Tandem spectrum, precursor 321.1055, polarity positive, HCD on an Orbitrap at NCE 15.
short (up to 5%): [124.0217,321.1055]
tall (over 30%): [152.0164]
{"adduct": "[M+H]+", "neutral_mass": "320.0983", "formula": "C19H16N2OS", "fragments": "152.0164 C7H6NOS+", "groups": "amide; thioether; benzene ring; pyridine", "smiles": "O=C(CSc1ccccn1)N(c1ccccc1)c1ccccc1"}
